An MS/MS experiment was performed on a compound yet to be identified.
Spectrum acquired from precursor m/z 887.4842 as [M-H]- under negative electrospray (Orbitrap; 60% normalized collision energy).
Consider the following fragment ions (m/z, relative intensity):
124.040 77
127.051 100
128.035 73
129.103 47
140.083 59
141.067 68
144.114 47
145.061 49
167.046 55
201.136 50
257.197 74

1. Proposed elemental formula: C38H68N10O14
2. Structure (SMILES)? N(C(=O)C(NC(=O)C(CCCCN)NC(=O)C(CCCCN)NC(=O)C(CC(C)C)NC(C)=O)C(C)O)C(CCC(=O)O)C(=O)NC(C(=O)NC(CCC(N)=O)C(=O)O)C(C)O
